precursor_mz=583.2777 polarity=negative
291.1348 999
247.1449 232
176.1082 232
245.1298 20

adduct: [2M-H]-
neutral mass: 292.1423
formula: C15H20N2O4
fragments: 291.1348 C15H19N2O4-, 247.1449 C14H19N2O2-, 176.1082 C11H14NO-
groups: carboxylic acid, amide, benzene ring
smiles: CC(C)CC(=O)Nc1ccc(C(=O)NC(C)C(=O)O)cc1
instrument: Bruker timsTOF Pro 2
collision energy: stepped 20/40/60 eV
ccs: 246.0
